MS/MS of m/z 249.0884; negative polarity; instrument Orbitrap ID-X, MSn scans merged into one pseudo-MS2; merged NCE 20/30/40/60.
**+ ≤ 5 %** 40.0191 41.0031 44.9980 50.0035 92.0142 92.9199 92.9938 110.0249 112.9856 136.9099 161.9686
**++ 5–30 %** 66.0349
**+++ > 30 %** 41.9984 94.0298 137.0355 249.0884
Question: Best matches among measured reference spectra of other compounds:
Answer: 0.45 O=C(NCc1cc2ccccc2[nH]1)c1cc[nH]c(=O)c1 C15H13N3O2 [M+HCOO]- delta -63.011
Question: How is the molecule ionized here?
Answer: [M-H]-
Question: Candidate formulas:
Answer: C12H14N2O4 (+1.3 ppm), C13H10N6 (-4.1 ppm), C7H15ClN6O2 (+4.7 ppm); 6 CHNOPSFCl formulas within 5 ppm
Question: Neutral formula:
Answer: C12H14N2O4
Question: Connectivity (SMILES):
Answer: O=C(NCC1(C(=O)O)CCC1)c1cc[nH]c(=O)c1
